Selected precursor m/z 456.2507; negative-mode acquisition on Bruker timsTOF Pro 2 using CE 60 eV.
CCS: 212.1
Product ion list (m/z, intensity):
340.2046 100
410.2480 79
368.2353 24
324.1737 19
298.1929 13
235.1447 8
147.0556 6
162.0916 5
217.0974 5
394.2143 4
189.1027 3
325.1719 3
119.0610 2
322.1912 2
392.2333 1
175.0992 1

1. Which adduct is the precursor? [M+HCOO]-
2. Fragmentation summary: 410.2480 C24H32N3O3-, 368.2353 C22H30N3O2-, 340.2046 C20H26N3O2-, 324.1737 C19H22N3O2-, 298.1929 C18H24N3O-
3. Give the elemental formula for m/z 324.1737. C19H22N3O2-
4. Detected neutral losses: CH2O2 (formic acid from the adduct) to 410.2480
5. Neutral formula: C24H33N3O3
6. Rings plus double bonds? 10
7. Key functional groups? amide; benzene ring
8. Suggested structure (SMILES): CC(=O)NC12CC3CC(C1)CC(C(=O)NCc1cccc(NC(=O)C(C)C)c1)(C3)C2
